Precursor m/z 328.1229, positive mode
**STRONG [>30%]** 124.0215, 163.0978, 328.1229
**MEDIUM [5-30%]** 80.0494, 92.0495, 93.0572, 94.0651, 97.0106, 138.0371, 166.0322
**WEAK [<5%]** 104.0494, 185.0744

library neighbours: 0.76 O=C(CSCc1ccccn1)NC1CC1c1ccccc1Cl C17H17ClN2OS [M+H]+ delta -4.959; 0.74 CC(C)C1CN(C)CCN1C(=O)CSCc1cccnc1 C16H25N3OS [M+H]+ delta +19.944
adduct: [M+H]+
neutral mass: 327.1154
formula: C16H17N5OS
fragments: 163.0978 C8H11N4+; 138.0371 C7H8NS+; 94.0651 C6H8N+
smiles: c1cccc(NC(=O)CSc2ccc3nnc(C(C)C)n3n2)c1
instrument: Orbitrap ID-X
collision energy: merged NCE 20/30/60
